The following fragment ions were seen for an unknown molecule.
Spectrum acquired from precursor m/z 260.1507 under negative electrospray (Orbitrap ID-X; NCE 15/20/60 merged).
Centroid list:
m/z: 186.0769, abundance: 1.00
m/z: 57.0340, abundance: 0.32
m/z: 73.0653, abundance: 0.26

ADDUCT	[M-H]-
FORMULA	C12H23NO5
GROUPS	carboxylic acid, carbamate
SMILES	CC(C)(C)OCC(NC(=O)OC(C)(C)C)C(=O)O
NAME	Boc-Ser(tBu)-OH
